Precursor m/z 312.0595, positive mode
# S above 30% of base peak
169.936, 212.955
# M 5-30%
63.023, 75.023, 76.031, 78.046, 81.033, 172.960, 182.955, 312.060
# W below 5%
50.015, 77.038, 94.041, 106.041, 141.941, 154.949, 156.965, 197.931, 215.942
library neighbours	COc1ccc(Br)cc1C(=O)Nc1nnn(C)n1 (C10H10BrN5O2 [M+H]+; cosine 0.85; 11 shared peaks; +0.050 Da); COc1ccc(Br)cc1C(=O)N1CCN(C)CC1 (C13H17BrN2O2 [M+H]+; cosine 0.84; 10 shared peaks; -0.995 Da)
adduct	[M+H]+
formula	C14H18BrNO2
smiles	COc1ccc(Br)cc1C(=O)N1CCCCCC1
instrument	Orbitrap ID-X, MSn scans merged into one pseudo-MS2
collision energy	stepped or merged NCE 20/30/40/45/60
